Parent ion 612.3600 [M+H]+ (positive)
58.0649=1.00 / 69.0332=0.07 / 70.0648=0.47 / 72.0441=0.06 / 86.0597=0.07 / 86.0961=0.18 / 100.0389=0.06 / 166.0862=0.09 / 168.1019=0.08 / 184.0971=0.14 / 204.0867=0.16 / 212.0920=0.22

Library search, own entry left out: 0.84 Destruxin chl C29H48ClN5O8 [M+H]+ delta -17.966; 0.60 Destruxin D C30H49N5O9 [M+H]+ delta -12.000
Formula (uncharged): C29H49N5O9
Fragment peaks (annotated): 86.0961 C5H12N+; 70.0648 C4H8N+
What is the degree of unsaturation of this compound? 8
What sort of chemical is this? Peptidomimetics / Depsipeptides
Which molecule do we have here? Destruxin Ed1
SMILES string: CCC(C)C1NC(=O)C2CCCN2C(=O)C(CC(O)CO)OC(=O)CCNC(=O)C(C)N(C)C(=O)C(C(C)C)N(C)C1=O
Most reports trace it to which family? Clavicipitaceae
Which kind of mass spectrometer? Orbitrap ID-X
Collision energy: NCE 60
